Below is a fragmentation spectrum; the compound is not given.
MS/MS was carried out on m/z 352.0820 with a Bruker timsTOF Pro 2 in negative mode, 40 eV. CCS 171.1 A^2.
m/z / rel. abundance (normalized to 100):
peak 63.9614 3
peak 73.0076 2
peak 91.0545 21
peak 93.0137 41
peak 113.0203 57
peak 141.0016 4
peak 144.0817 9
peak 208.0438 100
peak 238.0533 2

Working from [M-H]-: M = 352.0820 + 1.0073 = 353.0893 Da.
Formula: C17H17F2NO3S, -1.3 ppm, RDBE 9 (one of 101 candidates at 10 ppm).
Observed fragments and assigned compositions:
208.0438 C10H10NO2S-, loss of C7H6F2O
141.0016 C6H5O2S-, loss of C11H11F2NO
113.0203 C6H3F2-, loss of C11H13NO3S
93.0137 C6H2F-, loss of C11H14FNO3S
The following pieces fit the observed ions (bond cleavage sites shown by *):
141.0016 *S(=O)(=O)c1ccccc1
113.0203 *c1ccc(F)cc1F
Which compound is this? N-[4-(2,4-difluorophenyl)oxan-4-yl]benzenesulfonamide, C17H17F2NO3S, SMILES O=S(=O)(NC1(c2ccc(F)cc2F)CCOCC1)c1ccccc1.
